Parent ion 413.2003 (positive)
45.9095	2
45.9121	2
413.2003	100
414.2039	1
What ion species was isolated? [M+H]+. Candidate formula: C22H28N4O2S. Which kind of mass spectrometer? Orbitrap ID-X. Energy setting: 20% (normalized).
